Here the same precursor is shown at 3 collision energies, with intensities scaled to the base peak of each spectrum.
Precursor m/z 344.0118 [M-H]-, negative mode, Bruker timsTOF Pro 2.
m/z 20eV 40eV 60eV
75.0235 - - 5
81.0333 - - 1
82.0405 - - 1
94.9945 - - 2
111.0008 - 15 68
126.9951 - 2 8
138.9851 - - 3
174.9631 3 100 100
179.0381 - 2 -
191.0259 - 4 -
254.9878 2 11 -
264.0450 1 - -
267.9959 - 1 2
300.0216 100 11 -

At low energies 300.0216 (C11H11ClN3O3S-) dominates the spectrum; 174.9631 (C6H4ClO2S-) does so at high energies.
formula: C12H12ClN3O5S
smiles: O=C(O)c1ccc(S(=O)(=O)Nc2cnn(CCO)c2)cc1Cl
name: 2-chloro-4-{[1-(2-hydroxyethyl)-1H-pyrazol-4-yl]sulfamoyl}benzoic acid
